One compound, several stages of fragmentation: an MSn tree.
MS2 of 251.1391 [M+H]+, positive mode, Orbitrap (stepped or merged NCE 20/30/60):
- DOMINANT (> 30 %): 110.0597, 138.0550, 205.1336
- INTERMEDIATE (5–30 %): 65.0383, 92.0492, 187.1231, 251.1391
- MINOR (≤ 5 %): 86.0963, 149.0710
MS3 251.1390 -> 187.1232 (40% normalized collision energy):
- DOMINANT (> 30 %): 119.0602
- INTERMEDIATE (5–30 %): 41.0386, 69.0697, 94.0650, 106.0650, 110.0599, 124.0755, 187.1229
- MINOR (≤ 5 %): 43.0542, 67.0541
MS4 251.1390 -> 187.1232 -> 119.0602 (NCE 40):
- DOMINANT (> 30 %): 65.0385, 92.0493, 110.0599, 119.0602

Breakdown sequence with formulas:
C13H19N2O3+ -(CH4O3)-> C12H15N2+ -(C5H8)-> C7H7N2+
{"formula": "C13H18N2O3", "smiles": "Cc1cccnc1C(=O)NC(CC(C)C)C(=O)O"}
